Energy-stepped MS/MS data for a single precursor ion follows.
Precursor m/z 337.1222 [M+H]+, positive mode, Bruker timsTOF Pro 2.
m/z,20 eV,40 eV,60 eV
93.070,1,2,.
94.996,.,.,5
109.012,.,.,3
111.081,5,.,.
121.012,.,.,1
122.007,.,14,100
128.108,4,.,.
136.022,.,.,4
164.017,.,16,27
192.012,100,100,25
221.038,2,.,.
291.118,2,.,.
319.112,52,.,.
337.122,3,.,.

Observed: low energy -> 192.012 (C9H6NO2S+) base peak; high energy -> 122.007 (C6H4NS+) base peak.
Exercise: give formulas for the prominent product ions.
319.112 C16H19N2O3S+, 192.012 C9H6NO2S+, 164.017 C8H6NOS+, 122.007 C6H4NS+
Empirical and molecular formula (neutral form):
C16H20N2O4S
Deduced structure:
CC(C)CC(CNC(=O)c1ccc2c(c1)NC(=O)CS2)C(=O)O
